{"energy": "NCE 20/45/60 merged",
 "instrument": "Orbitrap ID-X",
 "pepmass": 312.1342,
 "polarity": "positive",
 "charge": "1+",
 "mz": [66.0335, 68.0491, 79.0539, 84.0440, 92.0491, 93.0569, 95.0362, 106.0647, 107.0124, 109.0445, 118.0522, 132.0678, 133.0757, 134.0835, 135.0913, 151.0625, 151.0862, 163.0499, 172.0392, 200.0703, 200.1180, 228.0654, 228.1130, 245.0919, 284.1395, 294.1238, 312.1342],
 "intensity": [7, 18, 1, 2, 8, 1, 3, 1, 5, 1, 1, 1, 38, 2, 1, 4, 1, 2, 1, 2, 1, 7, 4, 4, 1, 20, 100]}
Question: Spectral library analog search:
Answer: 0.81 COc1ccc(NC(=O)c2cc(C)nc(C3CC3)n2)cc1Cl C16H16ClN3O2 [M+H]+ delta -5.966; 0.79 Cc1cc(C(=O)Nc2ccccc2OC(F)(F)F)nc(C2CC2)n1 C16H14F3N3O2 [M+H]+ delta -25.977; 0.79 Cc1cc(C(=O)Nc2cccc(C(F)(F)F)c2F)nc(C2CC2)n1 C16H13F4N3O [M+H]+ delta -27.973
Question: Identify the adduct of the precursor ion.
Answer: [M+H]+
Question: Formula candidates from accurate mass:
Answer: C17H17N3O3 (-0.2 ppm), C9H18F5N3O3 (+0.3 ppm), C10H14FN9O2 (+4.7 ppm); 18 CHNOPSFCl formulas within 5 ppm
Question: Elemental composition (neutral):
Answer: C17H17N3O3
Question: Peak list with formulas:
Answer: 294.1238 C17H16N3O2+, 133.0757 C8H9N2+, 92.0491 C6H6N+
Question: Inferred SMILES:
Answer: Cc1cc(C(=O)Nc2ccc3c(c2)OCCO3)nc(C2CC2)n1
